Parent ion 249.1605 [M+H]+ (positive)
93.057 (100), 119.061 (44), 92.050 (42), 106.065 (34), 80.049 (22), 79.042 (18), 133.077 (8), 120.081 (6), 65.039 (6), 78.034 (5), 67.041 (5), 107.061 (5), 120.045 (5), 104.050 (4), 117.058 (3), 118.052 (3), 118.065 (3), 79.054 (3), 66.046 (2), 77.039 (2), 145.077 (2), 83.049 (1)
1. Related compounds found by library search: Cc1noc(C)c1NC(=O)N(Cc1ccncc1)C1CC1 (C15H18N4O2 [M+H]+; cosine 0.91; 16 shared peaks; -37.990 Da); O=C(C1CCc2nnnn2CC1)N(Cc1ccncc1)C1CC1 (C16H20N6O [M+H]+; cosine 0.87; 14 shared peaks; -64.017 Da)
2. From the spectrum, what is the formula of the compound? C14H20N2O2
3. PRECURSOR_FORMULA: C14H21N2O2+
4. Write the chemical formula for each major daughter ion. 133.077 C8H9N2+, 120.081 C8H10N+, 119.061 C7H7N2+, 106.065 C7H8N+, 93.057 C6H7N+, 92.050 C6H6N+, 80.049 C5H6N+, 79.042 C5H5N+
5. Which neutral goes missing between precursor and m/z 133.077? C6H12O2
6. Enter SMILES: CC(C)(O)CC(=O)N(Cc1ccncc1)C1CC1
7. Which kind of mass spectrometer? Bruker timsTOF Pro 2
8. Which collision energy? 60 eV
9. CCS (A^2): 159.7
